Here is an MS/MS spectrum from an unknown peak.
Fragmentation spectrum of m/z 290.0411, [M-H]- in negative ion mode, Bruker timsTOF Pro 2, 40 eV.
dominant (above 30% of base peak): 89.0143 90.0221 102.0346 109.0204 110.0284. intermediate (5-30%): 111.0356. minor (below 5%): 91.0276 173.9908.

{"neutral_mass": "291.0478", "formula": "C13H10FN3O2S", "groups": "nitrile; sulfonamide; benzene ring; pyridine; aryl fluoride", "smiles": "N#Cc1ccc(CS(=O)(=O)Nc2ncccc2F)cc1"}
